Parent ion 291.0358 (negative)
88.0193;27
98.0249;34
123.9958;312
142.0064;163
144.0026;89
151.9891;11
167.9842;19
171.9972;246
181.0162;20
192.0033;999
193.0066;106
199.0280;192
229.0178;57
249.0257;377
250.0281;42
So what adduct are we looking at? [M-H]-
Formula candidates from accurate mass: C11H11ClF2N2O3 (+1.5 ppm), C13H13N2O2PS (-1.6 ppm), C20H5FN2 (-2.1 ppm), C9H7F3N4O4 (+3.9 ppm); 65 CHNOPSFCl formulas within 10 ppm
Which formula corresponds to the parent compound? C11H11ClF2N2O3
Fragment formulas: 249.0257 C9H8ClF2N2O2-; 192.0033 C7H5ClF2NO-; 123.9958 C6H3ClN-
Compound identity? N-[4-chloro-3-(difluoromethoxy)phenyl]-2-acetamidoacetamide
Proposed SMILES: CC(=O)NCC(=O)Nc1ccc(Cl)c(OC(F)F)c1
MS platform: Bruker timsTOF Pro 2
Energy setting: 40 eV
Collision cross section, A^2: 161.2
